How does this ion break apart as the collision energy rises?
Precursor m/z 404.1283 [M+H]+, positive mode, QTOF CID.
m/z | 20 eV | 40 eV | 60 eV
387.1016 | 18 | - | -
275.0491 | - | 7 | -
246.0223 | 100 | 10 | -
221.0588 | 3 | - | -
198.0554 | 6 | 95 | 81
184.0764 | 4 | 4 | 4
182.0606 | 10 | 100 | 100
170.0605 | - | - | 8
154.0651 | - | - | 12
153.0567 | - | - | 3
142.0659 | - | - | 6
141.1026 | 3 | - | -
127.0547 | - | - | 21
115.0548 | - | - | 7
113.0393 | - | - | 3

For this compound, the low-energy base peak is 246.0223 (C12H8NO3S+) and the high-energy base peak is 182.0606 (C12H8NO+).
Fragmentation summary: 387.1016 C19H19N2O5S+; 246.0223 C12H8NO3S+; 182.0606 C12H8NO+; 154.0651 C11H8N+; 127.0547 C10H7+
State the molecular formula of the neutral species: C19H21N3O5S
SMILES: CN1C(=O)c2cccc3c(S(=O)(=O)NCC4(C(N)=O)CCOCC4)ccc1c23
